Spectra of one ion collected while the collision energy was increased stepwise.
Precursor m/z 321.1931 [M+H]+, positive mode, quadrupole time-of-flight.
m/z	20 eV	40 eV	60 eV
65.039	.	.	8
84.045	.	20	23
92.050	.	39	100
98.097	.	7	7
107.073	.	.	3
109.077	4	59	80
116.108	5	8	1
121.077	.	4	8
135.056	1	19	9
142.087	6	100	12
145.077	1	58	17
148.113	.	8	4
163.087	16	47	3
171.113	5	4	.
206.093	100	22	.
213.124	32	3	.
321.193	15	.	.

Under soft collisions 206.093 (C10H12N3O2+) leads; under hard collisions 92.050 (C6H6N+) leads.
formula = C16H24N4O3
name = 3-[(2,6-dimethylmorpholine-4-carbonyl)amino]-N-(5-methylpyridin-2-yl)propanamide
smiles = Cc1ccc(NC(=O)CCNC(=O)N2CC(C)OC(C)C2)nc1
